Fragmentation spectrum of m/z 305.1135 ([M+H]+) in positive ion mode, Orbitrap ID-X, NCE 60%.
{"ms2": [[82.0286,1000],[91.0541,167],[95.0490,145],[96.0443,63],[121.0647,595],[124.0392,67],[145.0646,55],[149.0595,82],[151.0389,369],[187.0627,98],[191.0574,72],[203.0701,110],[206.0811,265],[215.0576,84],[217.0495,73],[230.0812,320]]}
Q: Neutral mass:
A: 304.1059
Q: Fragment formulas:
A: 215.0576 C12H9NO3+; 151.0389 C8H7O3+; 121.0647 C8H9O+; 95.0490 C6H7O+; 91.0541 C7H7+
Q: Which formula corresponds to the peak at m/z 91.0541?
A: C7H7+
Q: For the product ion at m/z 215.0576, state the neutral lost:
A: C3H8NO2
Q: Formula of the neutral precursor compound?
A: C15H16N2O5
Q: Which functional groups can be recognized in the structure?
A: ketone, methoxy, benzene ring, pyrimidine
Q: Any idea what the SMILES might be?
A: COc1ccc(C(C)=O)c(Oc2cc(=O)n(C)c(=O)n2C)c1
Q: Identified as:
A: 6-(2-acetyl-5-methoxyphenoxy)-1,3-dimethyl-2,4(1H,3H)-pyrimidinedione
